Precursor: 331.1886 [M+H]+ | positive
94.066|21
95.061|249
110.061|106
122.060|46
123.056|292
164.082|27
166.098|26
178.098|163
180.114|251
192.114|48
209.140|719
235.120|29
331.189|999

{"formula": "C16H22N6O2", "fragments": "209.140 C10H17N4O+, 180.114 C9H14N3O+, 123.056 C6H7N2O+", "smiles": "CN(C)c1nc(O)cc(C2CCN(C(=O)Cc3ccnn3C)C2)n1", "name": "1-{3-[2-(dimethylamino)-6-hydroxypyrimidin-4-yl]pyrrolidin-1-yl}-2-(1-methyl-1H-pyrazol-5-yl)ethan-1-one", "instrument": "Bruker timsTOF Pro 2", "collision_energy": "stepped 20/40/60 eV", "ccs": "170.6"}
